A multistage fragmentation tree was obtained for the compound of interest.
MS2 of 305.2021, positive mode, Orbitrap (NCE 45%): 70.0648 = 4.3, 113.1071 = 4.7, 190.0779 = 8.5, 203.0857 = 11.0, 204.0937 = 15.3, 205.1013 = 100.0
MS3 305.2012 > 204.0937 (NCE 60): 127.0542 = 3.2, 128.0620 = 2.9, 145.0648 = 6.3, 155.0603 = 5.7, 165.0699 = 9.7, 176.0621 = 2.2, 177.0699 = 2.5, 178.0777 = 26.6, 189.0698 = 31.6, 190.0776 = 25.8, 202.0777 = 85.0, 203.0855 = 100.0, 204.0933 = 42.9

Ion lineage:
C21H25N2+ -(C5H13N2)-> C16H12+
Q: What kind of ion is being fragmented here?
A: [M+H]+
Q: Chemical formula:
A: C21H24N2
Q: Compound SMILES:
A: CN1CCN(CC2c3ccccc3C=Cc3ccccc32)CC1
